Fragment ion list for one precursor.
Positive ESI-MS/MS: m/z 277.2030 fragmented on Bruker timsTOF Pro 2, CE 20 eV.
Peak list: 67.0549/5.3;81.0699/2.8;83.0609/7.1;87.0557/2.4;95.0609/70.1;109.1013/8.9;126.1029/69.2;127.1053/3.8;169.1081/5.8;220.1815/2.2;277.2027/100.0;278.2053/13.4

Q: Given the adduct [M+H]+, what is the neutral mass? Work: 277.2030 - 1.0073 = 276.1957 Da.
8 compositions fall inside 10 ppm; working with C15H24N4O (+2.6 ppm; RDBE 6).
Explained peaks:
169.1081 C7H13N4O+, loss of C8H12
126.1029 C6H12N3+, loss of C9H13NO
109.1013 C8H13+, loss of C7H12N4O
95.0609 C5H7N2+, loss of C10H18N2O
83.0609 C4H7N2+, loss of C11H18N2O
67.0549 C5H7+, loss of C10H18N4O
Bond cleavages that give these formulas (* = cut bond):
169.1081 *NC(=O)N(C)Cc1ccn(C)n1
126.1029 *N(C)Cc1ccn(C)n1
109.1013 *C(C1CCC1)C1CC1
95.0609 *Cc1ccn(C)n1
Conclusion: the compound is CN(Cc1ccn(C)n1)C(=O)NC(C1CCC1)C1CC1, formula C15H24N4O.
